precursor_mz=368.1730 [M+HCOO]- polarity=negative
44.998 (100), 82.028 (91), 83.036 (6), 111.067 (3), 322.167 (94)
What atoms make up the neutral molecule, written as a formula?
C18H21N5O
Write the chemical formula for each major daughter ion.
322.167 C18H20N5O-; 83.036 C2H3N4-; 82.028 C2H2N4-
What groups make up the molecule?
aniline nitrogen; benzene ring
Identify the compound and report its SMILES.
C(C)Oc1ccc(CNc2ccc(CNc3ncn[nH]3)cc2)cc1
So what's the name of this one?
N-{4-[(4-ethoxybenzyl)amino]benzyl}-1H-1,2,4-triazol-5-amine
MS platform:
Orbitrap ID-X
CE:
merged NCE 15/20/60
